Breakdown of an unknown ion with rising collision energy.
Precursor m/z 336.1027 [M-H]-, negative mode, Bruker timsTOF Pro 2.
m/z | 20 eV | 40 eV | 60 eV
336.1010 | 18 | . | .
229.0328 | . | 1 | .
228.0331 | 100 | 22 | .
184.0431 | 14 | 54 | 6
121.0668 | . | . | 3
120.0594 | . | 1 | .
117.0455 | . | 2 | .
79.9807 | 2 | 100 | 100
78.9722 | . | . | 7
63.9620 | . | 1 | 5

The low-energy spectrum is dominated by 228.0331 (C9H10NO4S-), the high-energy spectrum by 79.9807 (H2NO2S-).
Q: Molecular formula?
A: C15H19N3O4S
Q: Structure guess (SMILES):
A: CCc1cc(CNS(=O)(=O)c2cc(C(=O)O)cc(C)c2C)[nH]n1
